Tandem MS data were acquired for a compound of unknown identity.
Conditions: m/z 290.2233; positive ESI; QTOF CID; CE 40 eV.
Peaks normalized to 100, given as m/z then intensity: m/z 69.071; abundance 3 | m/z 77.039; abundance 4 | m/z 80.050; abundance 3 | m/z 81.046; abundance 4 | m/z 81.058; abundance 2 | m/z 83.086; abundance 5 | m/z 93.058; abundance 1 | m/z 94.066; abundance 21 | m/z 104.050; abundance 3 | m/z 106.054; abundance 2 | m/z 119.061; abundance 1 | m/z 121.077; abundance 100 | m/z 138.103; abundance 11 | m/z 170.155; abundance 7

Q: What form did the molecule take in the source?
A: [M+H]+
Q: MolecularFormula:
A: C17H27N3O
Q: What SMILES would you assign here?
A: C(C)(C)C1CCC(C(=O)NC2CCc3[nH]ncc3C2)CC1
